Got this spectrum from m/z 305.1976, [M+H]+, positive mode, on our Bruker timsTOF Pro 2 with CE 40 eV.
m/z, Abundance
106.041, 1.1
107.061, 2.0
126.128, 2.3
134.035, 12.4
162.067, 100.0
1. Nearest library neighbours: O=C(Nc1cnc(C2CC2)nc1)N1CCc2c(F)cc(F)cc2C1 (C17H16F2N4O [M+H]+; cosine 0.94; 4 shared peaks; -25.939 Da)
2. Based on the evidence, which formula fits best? C16H24N4O2
3. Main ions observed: 162.067 C8H8N3O+, 134.035 C6H4N3O+
4. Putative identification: N-(2-cyclopropylpyrimidin-5-yl)-2,2,6,6-tetramethylmorpholine-4-carboxamide
5. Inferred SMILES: CC1(C)CN(C(=O)Nc2cnc(C3CC3)nc2)CC(C)(C)O1
